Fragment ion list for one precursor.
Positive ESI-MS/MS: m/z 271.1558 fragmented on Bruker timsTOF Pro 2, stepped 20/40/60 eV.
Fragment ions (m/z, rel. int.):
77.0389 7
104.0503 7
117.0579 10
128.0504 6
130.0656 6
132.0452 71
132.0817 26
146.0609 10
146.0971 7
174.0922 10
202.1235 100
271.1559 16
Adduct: [M+H]+
Formula: C15H18N4O
Smiles: N1(C(=O)CCn2cncn2)CC(C)Cc2ccccc21
